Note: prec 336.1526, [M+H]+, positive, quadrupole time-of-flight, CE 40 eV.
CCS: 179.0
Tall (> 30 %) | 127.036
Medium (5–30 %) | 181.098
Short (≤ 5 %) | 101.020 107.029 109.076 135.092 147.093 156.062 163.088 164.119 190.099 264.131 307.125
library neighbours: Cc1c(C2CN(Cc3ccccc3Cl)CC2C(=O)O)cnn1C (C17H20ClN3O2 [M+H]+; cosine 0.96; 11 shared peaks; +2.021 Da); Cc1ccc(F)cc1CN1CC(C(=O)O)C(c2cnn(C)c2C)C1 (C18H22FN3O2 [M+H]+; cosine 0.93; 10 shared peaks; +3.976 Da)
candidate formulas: C17H19F2N3O2 (+2.4 ppm), C16H24ClF2NO2 (-3.1 ppm), C12H19F6N3O (+6.2 ppm), C12H22FN5O3S (+7.7 ppm), C8H23ClFN7O4 (-9.2 ppm); 45 CHNOPSFCl formulas within 10 ppm
formula: C17H19F2N3O2
groups: carboxylic acid; tertiary amine; benzene ring; pyrrolidine; pyrazole; aryl fluoride
name: (3R,4S)-1-[(3,4-difluorophenyl)methyl]-4-(1,5-dimethyl-1H-pyrazol-4-yl)pyrrolidine-3-carboxylic acid
smiles: Cc1c(C2CN(Cc3ccc(F)c(F)c3)CC2C(=O)O)cnn1C
